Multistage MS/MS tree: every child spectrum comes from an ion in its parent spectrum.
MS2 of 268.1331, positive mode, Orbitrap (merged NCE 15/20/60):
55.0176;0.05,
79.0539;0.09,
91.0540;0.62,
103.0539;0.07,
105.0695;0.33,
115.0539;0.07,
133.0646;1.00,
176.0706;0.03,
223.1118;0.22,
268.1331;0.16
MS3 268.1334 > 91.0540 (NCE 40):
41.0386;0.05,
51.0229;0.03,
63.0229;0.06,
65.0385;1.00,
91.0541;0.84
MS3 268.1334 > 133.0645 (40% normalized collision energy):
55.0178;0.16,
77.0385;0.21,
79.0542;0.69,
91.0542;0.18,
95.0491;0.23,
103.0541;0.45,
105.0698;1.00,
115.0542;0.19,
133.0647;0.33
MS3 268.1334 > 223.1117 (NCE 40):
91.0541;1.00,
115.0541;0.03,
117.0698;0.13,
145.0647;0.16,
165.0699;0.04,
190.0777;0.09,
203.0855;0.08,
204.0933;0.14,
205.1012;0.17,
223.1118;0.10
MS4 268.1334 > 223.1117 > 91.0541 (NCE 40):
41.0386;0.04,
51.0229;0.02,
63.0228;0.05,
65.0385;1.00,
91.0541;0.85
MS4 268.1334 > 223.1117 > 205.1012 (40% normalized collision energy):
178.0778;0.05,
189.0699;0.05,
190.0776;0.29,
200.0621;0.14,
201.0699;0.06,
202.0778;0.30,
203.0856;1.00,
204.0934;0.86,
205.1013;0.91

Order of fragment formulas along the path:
C17H18NO2+ -(C10H11NO2)-> C7H7+
C17H18NO2+ -(C8H9NO)-> C9H9O+
C17H18NO2+ -(CH3NO)-> C16H15O+ -(C9H8O)-> C7H7+
C17H18NO2+ -(CH3NO)-> C16H15O+ -(H2O)-> C16H13+
Adduct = [M+H]+
Formula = C17H17NO2
Smiles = O=C(NCc1ccccc1)C1OCCc2ccccc21
Name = N-benzyl-3,4-dihydro-1H-isochromene-1-carboxamide
